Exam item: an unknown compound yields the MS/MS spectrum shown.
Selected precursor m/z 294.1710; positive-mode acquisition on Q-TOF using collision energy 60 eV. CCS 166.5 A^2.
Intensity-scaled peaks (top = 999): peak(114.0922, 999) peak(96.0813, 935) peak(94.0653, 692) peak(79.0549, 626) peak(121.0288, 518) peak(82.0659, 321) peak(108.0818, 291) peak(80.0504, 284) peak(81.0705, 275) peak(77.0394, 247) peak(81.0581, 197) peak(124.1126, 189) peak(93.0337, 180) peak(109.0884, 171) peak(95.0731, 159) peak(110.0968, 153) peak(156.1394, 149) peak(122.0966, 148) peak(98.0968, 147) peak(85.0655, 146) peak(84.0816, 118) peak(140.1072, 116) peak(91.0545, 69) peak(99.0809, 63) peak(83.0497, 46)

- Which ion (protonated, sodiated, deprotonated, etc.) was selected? [M+H]+
- What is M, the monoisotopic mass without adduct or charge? 293.1627
- PRECURSOR_FORMULA: C16H24NO4+
- Fragment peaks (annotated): 121.0288 C7H5O2+, 114.0922 C6H12NO+, 108.0818 C7H10N+, 96.0813 C6H10N+, 94.0653 C6H8N+, 82.0659 C5H8N+, 80.0504 C5H6N+, 79.0549 C6H7+
- Which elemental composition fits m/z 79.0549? C6H7+
- What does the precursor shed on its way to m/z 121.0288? C9H19NO2
- Diagnostic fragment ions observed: 77.0394 = phenyl
- From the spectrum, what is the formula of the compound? C16H23NO4
- In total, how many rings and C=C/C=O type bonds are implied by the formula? 6
- Annotated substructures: carboxylic acid; methoxy; tertiary amine; benzene ring; piperidine
- Annotation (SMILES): C1CC(COC)CCN1CCOc1ccccc1C(=O)O
- Exam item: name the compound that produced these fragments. 2-{2-[4-(methoxymethyl)piperidin-1-yl]ethoxy}benzoic acid
